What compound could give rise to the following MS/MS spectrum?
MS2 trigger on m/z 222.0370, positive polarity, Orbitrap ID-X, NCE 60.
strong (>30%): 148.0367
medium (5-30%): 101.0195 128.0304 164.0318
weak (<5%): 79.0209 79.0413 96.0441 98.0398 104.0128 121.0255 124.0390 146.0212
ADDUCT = [M+H]+
FRAGMENTS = 164.0318 C6H5F3NO+; 148.0367 C6H5F3N+; 128.0304 C6H4F2N+
FORMULA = C8H6F3NO3
GROUPS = carboxylic acid, pyridine, trifluoromethyl
SMILES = O=C(O)Cn1cc(C(F)(F)F)ccc1=O
